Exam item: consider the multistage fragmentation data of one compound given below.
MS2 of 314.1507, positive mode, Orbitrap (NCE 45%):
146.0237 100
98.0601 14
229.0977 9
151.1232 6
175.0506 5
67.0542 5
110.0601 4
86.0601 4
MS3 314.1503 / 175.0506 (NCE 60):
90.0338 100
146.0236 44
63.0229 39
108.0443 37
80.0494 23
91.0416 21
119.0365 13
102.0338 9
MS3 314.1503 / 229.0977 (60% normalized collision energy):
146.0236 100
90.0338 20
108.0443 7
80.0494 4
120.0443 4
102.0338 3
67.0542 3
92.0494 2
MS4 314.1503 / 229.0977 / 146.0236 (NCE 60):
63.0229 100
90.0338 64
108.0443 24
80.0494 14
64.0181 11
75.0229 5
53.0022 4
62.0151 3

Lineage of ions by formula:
C17H20N3O3+, minus C8H13NO gives C9H7N2O2+
C17H20N3O3+, minus C4H7NO gives C13H13N2O2+, minus C5H9N gives C8H4NO2+
Q: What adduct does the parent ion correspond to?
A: [M+H]+
Q: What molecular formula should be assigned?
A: C17H19N3O3
Q: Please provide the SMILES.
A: O=C(c1cc2ncccc2o1)N1CCCC(N2CCCC2=O)C1
